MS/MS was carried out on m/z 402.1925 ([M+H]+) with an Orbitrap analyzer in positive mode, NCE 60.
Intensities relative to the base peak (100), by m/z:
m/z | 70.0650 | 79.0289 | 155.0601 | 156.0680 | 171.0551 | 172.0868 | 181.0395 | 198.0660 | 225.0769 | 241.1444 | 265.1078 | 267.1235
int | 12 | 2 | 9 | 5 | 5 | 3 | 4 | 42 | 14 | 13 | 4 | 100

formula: C23H23N5O2
name: 3-(3-ACETYLPHENYL)-1-{3-[6-(PYRROLIDIN-1-YL)PYRIDAZIN-3-YL]PHENYL}UREA
smiles: C1CCN(c2ccc(-c3cccc(NC(=O)Nc4cccc(C(C)=O)c4)c3)nn2)C1
